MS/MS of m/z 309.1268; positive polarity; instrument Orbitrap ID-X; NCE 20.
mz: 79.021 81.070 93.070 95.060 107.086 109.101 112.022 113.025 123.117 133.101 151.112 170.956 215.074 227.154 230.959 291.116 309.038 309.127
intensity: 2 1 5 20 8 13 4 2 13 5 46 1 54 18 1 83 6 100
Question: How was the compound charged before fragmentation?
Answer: [M+H]+
Question: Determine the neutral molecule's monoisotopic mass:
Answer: 308.1195
Question: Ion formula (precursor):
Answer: C15H21N2O3S+
Question: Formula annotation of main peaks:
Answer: 291.116 C15H19N2O2S+, 215.074 C10H15O3S+, 151.112 C10H15O+, 123.117 C9H15+, 95.060 C5H7N2+
Question: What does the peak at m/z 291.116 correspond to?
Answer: C15H19N2O2S+
Question: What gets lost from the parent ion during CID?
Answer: H2O (water) to 291.116
Question: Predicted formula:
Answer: C15H20N2O3S
Question: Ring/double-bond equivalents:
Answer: 7
Question: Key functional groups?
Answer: ketone; aniline nitrogen; sulfonamide; pyridine
Question: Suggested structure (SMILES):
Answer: CC1(C)C2CCC1(CS(=O)(=O)Nc1ccccn1)C(=O)C2
